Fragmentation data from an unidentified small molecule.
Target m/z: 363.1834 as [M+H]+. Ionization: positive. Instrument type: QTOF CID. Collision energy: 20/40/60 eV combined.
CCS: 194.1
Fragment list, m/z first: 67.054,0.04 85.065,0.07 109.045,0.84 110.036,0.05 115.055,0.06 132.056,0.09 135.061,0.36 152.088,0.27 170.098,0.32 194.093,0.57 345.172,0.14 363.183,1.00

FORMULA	C18H23FN4O3
SMILES	O=C(NCC(O)Cc1cccc(F)c1)Nc1cnn(CC2CCCO2)c1
